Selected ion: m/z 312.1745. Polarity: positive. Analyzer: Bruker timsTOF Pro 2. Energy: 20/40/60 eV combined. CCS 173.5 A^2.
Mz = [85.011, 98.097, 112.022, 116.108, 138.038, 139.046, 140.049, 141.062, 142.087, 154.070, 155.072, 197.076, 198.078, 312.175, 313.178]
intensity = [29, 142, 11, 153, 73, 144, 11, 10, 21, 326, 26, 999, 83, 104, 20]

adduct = [M+H]+
formula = C15H25N3O2S
smiles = c1(C(C)C)nc(CCNC(=O)N2CCCC(C)(O)C2)cs1
